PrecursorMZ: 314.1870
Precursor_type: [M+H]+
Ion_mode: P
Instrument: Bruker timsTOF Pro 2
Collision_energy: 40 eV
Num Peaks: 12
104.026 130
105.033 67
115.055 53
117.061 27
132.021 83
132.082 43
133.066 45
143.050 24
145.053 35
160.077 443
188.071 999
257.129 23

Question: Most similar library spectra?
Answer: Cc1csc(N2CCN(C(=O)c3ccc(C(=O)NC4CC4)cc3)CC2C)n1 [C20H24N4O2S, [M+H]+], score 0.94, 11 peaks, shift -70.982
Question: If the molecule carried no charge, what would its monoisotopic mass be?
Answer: 313.1790
Question: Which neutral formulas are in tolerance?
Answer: C18H23N3O2 (+2.2 ppm), C8H24FN9OS (-3.6 ppm), C17H28ClNO2 (-3.6 ppm); 25 CHNOPSFCl formulas within 10 ppm
Question: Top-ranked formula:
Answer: C18H23N3O2
Question: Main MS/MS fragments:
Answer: 188.071 C11H10NO2+, 160.077 C10H10NO+, 145.053 C9H7NO+, 132.082 C9H10N+, 105.033 C7H5O+
Question: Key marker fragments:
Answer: 105.033 = benzoyl
Question: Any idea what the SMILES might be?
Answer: O=C(NC1CC1)c1ccc(C(=O)N2CCCC3CNCC32)cc1
